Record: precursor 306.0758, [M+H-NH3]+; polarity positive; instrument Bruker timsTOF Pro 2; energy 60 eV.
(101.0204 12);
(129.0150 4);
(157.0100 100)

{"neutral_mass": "322.0941", "formula": "C13H14F4N2O3", "fragments": "157.0100 C7H3F2O2+, 129.0150 C6H3F2O+", "groups": "amide; benzene ring; aryl fluoride", "smiles": "CC(C)C(NC(=O)c1c(F)cc(OC(F)F)cc1F)C(N)=O", "name": "2-{[4-(difluoromethoxy)-2,6-difluorophenyl]formamido}-3-methylbutanamide"}
